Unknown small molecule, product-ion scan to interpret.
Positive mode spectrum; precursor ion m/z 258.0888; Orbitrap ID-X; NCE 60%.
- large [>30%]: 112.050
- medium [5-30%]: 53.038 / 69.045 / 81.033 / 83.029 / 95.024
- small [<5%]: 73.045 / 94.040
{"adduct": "[M+H]+", "formula": "C10H12FN3O4", "rdbe": "6", "groups": "alcohol, aniline nitrogen, pyrimidine", "smiles": "Nc1ccn(C2C(F)=C(CO)C(O)C2O)c(=O)n1"}
